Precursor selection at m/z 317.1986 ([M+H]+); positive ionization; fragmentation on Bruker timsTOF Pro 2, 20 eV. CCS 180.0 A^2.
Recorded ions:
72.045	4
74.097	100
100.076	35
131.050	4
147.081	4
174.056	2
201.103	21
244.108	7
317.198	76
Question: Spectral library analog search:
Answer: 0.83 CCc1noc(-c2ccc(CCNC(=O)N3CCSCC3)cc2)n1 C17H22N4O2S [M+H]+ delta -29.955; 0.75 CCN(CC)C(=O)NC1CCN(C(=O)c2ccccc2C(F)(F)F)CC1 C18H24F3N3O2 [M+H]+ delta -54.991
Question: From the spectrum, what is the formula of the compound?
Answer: C17H24N4O2
Question: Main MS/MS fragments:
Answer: 201.103 C12H13N2O+; 100.076 C5H10NO+; 74.097 C4H12N+
Question: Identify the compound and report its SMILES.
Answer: CCc1noc(-c2ccc(CCNC(=O)N(CC)CC)cc2)n1
